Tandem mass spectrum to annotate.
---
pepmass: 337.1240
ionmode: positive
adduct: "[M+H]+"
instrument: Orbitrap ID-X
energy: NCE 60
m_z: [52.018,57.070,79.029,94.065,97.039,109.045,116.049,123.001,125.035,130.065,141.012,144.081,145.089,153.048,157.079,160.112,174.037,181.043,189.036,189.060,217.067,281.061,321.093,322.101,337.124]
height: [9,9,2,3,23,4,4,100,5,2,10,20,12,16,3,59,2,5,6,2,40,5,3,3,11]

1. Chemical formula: C17H16N6S
2. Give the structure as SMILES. CC(C)(C)c1ccc(-c2nnc3sc(-c4cnccn4)nn23)cc1
